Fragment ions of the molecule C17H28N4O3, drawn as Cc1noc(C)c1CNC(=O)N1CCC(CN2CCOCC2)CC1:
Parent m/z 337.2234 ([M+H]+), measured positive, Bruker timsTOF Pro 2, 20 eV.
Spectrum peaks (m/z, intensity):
#peak_mz, Abund
98.0975, 14
100.0763, 2
110.0609, 16
141.1028, 5
207.1495, 2
211.1446, 46
226.1565, 3
228.1713, 90
240.1716, 13
250.1557, 19
294.2178, 3
337.2241, 100
Collision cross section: 170.4
